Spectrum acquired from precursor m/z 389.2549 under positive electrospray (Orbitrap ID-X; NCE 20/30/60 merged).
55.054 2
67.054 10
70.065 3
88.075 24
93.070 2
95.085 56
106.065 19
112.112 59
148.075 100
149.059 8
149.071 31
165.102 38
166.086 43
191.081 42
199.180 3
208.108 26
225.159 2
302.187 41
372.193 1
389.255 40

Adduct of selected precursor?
[M+H]+
What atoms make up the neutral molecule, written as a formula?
C21H32N4O3
Which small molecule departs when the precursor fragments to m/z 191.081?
C11H22N2O
Propose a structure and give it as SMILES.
CC(=O)Nc1cccc(CNC(=O)NCC2(N3CCOCC3)CCCCC2)c1
